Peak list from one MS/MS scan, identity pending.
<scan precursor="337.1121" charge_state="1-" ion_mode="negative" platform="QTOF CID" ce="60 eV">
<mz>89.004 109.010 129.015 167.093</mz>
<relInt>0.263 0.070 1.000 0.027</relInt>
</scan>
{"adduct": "[M-H]-", "neutral_mass": "338.1190", "precursor_ion": "C15H15F2N4O3-", "fragments": "129.015 C6H3F2O-; 109.010 C6H2FO-; 89.004 C6HO-", "formula": "C15H16F2N4O3", "rdbe": "9", "groups": "amide, benzene ring, piperidine, aryl fluoride", "smiles": "O=C(COc1cc(F)cc(F)c1)N1CCCCC1c1nc(=O)[nH][nH]1"}
